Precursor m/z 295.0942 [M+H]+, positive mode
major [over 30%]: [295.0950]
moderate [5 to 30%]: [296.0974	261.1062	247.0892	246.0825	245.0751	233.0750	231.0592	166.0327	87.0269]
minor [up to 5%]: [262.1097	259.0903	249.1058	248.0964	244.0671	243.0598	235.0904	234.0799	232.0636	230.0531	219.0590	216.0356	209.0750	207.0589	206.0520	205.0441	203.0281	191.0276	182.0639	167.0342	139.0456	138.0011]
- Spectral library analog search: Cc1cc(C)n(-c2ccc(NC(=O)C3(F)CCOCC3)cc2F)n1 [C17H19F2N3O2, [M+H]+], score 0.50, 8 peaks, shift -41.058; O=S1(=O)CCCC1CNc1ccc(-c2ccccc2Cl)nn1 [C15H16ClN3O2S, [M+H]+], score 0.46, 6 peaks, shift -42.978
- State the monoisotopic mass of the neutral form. 294.0861
- Formula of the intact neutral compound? C14H18N2OS2
- Note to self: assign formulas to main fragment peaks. 261.1062 C14H17N2OS+, 246.0825 C13H14N2OS+, 245.0751 C13H13N2OS+, 233.0750 C12H13N2OS+, 231.0592 C12H11N2OS+
- Identify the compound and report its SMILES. CC(C)(C)c1cc2c(=O)[nH]c(C3CCCS3)nc2s1
- What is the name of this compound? 6-tert-butyl-2-(thiolan-2-yl)-3H,4H-thieno[2,3-d]pyrimidin-4-one
- Instrument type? Bruker timsTOF Pro 2
- Energy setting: stepped 20/40/60 eV
- Collision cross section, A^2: 171.7
